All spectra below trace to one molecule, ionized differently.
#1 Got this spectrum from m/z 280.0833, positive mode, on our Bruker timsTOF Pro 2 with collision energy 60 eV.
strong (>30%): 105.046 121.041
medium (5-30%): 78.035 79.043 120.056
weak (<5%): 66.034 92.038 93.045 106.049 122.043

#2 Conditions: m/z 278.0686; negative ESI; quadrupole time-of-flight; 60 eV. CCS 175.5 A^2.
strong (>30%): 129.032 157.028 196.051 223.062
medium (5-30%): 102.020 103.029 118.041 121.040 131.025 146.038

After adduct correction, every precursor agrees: 279.0760 from 280.0833 as [M+H]+; 279.0759 from 278.0686 as [M-H]-.
{"formula": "C14H9N5O2", "fragments": "from the [M-H]- precursor, 131.025 C7H3N2O-, 118.041 C6H4N3-, 103.029 C6H3N2-", "smiles": "O=c1[nH]c2cccc(-c3nc(-c4ccncc4)no3)c2[nH]1", "name": "4-[3-(pyridin-4-yl)-1,2,4-oxadiazol-5-yl]-2,3-dihydro-1H-1,3-benzodiazol-2-one"}
